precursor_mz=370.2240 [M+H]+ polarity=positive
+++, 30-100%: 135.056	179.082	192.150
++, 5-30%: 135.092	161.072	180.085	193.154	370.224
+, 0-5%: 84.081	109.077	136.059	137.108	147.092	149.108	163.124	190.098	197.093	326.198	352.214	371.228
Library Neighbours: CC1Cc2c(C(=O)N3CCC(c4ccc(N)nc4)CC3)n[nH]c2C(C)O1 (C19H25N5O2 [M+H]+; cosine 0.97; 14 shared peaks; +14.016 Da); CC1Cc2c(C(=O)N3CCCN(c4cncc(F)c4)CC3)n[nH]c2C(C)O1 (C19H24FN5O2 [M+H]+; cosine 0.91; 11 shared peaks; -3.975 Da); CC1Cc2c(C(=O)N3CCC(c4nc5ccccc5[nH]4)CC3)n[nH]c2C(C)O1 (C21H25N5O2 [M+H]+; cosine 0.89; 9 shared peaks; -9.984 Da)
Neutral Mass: 369.2165
Formula: C20H27N5O2
Fragments: 192.150 C11H18N3+, 179.082 C9H11N2O2+, 135.056 C7H7N2O+
Diagnostic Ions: 84.081 = tetrahydropyridinium (piperidine type)
Smiles: Cc1cc(N)ncc1C1CCN(C(=O)c2n[nH]c3c2CC(C)OC3C)CC1
Instrument: Bruker timsTOF Pro 2
Collision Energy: 40 eV
Ccs: 195.2
